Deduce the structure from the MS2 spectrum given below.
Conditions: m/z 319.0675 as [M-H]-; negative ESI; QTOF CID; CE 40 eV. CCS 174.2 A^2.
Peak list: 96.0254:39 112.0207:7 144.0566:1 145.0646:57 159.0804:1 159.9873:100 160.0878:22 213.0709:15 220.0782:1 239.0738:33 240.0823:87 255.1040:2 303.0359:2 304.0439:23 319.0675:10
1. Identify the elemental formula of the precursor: C14H12FN4O2S-
2. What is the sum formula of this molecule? C14H13FN4O2S
3. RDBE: 10
4. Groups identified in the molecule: aniline nitrogen; sulfonamide; benzene ring; pyridine; imidazole; aryl fluoride
5. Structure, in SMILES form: Cc1nc2cc(NS(=O)(=O)c3cncc(F)c3)ccc2n1C
